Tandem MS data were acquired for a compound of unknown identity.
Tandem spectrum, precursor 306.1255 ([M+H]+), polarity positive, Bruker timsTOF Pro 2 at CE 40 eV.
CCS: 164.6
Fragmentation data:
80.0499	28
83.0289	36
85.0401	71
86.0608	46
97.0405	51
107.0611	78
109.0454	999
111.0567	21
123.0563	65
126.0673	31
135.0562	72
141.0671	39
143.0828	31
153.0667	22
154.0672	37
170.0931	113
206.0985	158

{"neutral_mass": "305.1176", "precursor_ion": "C15H17FN3O3+", "fragments": "206.0985 C12H13FNO+, 154.0672 C8H9FNO+, 109.0454 C7H6F+, 86.0608 C4H8NO+, 85.0401 C3H5N2O+", "diagnostic_ions": "109.0454 = fluorobenzyl", "formula": "C15H16FN3O3", "rdbe": "9", "groups": "amide, benzene ring, pyrazole, aryl fluoride", "smiles": "O=C(Cc1ccccc1F)NC1COCC1Oc1cn[nH]c1"}
